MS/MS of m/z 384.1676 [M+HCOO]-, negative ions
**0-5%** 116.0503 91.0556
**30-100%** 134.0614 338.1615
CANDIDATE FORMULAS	C10H22F5N5O2 (+0.1 ppm), C18H21N5O2 (-0.4 ppm), C10H23ClFN9O (-1.2 ppm), C15H27F2NO3S (+4.2 ppm); 29 CHNOPSFCl formulas within 10 ppm
FORMULA	C18H21N5O2
PRECURSOR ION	C19H22N5O4-
SMILES	c1cc(CC(=O)NCc2nnc(C3CC3)n2C2CC2)ccc1C(N)=O
NAME	4-({[(4,5-dicyclopropyl-4H-1,2,4-triazol-3-yl)methyl]carbamoyl}methyl)benzamide
INSTRUMENT	Bruker timsTOF Pro 2
COLLISION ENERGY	stepped 20/40/60 eV
CCS	187.3
